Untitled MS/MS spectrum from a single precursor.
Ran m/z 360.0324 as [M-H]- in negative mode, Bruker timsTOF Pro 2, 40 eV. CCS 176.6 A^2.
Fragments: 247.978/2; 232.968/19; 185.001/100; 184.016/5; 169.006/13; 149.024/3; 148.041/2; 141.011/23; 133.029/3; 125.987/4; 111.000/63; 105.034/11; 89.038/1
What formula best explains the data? C14H16ClNO6S
Structure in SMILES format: COC(=O)c1ccc(S(=O)(=O)N2CCCC2(C)C(=O)O)cc1Cl
Identity: 1-[3-chloro-4-(methoxycarbonyl)benzenesulfonyl]-2-methylpyrrolidine-2-carboxylic acid
